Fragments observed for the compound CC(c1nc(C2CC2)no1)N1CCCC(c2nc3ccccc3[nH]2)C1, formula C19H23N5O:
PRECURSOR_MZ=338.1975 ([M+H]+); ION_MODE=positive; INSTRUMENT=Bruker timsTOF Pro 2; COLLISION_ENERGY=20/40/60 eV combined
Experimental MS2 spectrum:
data = [(228.1503,100),(145.0767,74),(338.1978,37),(171.0923,19),(110.0967,18),(96.0809,6),(185.1076,5),(119.0605,3),(169.0765,2),(156.0686,2)]
Ion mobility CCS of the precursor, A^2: 180.7
